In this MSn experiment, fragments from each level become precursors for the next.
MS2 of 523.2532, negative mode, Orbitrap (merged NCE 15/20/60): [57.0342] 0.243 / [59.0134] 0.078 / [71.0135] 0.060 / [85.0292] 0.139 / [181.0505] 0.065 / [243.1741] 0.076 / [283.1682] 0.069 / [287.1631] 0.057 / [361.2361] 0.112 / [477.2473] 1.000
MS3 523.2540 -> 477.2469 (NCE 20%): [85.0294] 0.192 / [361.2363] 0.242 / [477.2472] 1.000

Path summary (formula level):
C27H39O10- -(CH2O2)-> C26H37O8-
Adduct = [M+HCOO]-
Formula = C26H38O8
Class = Steroids and steroid derivatives / Steroid acids
Smiles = C=C1CC2C(C)(CCC(=O)O)C(C(C)(C)O)CCC2(C)C2C(=O)OC(C)(C(=O)OC)C(=O)C12C
